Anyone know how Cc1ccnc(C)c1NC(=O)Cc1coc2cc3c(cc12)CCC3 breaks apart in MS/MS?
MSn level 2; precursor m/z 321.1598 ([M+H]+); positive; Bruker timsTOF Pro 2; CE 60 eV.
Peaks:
mz,Abundance,annotation
80.049,5,
94.065,14,C6H8N+
104.050,4,C7H6N+
119.061,5,C7H7N2+
121.076,64,C7H9N2+
123.092,4,C7H11N2+
149.072,100,C8H9N2O+
171.081,5,C12H11O+
CCS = 179.3
